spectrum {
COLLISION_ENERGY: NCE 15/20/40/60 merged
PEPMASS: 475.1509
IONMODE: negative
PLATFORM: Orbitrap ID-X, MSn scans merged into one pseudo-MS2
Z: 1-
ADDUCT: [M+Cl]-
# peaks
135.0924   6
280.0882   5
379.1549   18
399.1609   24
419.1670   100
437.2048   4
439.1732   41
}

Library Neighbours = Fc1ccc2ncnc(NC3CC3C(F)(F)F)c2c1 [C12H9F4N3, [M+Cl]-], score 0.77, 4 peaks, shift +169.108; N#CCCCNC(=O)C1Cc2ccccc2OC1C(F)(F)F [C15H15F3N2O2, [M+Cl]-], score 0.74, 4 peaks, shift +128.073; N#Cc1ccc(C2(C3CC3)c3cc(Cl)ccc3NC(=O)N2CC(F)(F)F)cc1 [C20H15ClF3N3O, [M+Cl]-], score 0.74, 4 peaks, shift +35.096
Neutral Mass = 440.1824
Formula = C24H23F3N4O
Fragments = 439.1732 C24H22F3N4O-, 419.1670 C24H21F2N4O-, 399.1609 C24H20FN4O-
Name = Nav1.1 activator 1
Smiles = C(=O)(Nc1ccc(C(C)C)nc1)c1c(-c2cc(F)ccc2F)ccnc1N1CCC(F)C1
